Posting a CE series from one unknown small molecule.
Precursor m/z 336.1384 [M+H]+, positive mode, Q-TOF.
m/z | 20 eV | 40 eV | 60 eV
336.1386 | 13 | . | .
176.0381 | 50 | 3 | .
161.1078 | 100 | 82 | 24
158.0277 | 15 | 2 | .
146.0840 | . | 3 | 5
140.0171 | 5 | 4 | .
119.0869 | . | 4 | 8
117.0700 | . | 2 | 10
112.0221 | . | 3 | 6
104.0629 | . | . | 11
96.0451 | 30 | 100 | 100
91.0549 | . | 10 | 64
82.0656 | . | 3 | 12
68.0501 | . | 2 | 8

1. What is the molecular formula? C16H21N3O3S
2. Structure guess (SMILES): CC(C)c1ccc(-c2noc(CC3CNCCS3(=O)=O)n2)cc1
